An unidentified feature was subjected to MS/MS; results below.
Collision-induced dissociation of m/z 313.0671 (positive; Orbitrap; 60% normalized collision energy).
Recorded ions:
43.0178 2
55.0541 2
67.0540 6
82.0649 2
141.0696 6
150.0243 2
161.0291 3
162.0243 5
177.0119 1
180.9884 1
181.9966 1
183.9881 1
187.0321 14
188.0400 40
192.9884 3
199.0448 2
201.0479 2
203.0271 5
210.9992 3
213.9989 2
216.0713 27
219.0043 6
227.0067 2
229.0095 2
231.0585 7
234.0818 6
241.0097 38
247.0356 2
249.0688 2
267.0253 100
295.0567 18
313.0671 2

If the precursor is [M+H]+, then M = 313.0671 - 1.0073 = 312.0598 Da.
38 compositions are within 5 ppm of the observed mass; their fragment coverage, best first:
C13H16N2O3S2 -1.3 ppm, 100%
C7H15F3N2O6S -1.5 ppm, 95%
C12H18ClFO4S 0.0 ppm, 93%
C9H12F3N4O3P -0.3 ppm, 93%
Best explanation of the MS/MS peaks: C13H16N2O3S2 (-1.3 ppm, RDBE 7).
Which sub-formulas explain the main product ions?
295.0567 C13H15N2O2S2+, loss of water (H2O)
267.0253 C11H11N2O2S2+, loss of C2H6O
241.0097 C9H9N2O2S2+, loss of C4H8O
234.0818 C12H14N2OS+, loss of CH3O2S
231.0585 C12H11N2OS+, loss of CH6O2S
219.0043 C10H7N2S2+, loss of C3H10O3
216.0713 C12H12N2S+, loss of CH5O3S
187.0321 C10H7N2S+, loss of C3H10O3S
67.0540 C5H7+, loss of C8H10N2O3S2
Explained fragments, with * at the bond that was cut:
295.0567 *C1CCCN(c2nc3c(S(C)(=O)=O)cccc3s2)C1
234.0818 *c1cccc2sc(N3CCCC(O)C3)nc12
231.0585 *c1cccc2sc(N3CCCC(O)C3)nc12
216.0713 *c1cccc2sc(N3CCCC(*)C3)nc12
The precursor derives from 1-(4-methanesulfonyl-1,3-benzothiazol-2-yl)piperidin-3-ol (C13H16N2O3S2), SMILES CS(=O)(=O)c1cccc2sc(N3CCCC(O)C3)nc12.
